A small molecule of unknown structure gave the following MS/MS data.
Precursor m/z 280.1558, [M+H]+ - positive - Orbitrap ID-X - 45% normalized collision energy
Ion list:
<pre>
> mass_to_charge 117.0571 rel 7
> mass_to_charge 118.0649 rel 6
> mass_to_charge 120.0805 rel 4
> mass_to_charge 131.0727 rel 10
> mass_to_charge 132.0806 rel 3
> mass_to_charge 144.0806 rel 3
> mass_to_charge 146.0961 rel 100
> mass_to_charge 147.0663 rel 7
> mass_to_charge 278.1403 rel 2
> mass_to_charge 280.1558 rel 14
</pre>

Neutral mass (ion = [M+H]+): 280.1558 - 1.0073 = 279.1485 Da.
6 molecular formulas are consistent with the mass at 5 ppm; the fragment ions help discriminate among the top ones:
C16H17N5 +0.5 ppm, 99%
C8H18F5N5 +1.0 ppm, 0%
C12H22FNO5 +1.2 ppm, 0%
C13H26FNS2 -2.0 ppm, 1%
C13H18FN5O -3.6 ppm, 100%
Fragment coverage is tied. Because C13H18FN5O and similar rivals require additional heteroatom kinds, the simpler C16H17N5 is chosen (+0.5 ppm; RDBE 11).
How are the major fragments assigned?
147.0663 C7H7N4+, loss of C9H11N
146.0961 C10H12N+, loss of C6H6N4
132.0806 C9H10N+, loss of C7H8N4
131.0727 C9H9N+, loss of C7H9N4
120.0805 C8H10N+, loss of C8H8N4
118.0649 C8H8N+, loss of C8H10N4
117.0571 C8H7N+, loss of C8H11N4
Which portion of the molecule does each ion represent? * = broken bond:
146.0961 *CCC(CC*)c1ccccn1
All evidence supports C16H17N5 with the connectivity c1ccc(C2CCN(c3ncnc4[nH]ccc34)CC2)nc1.
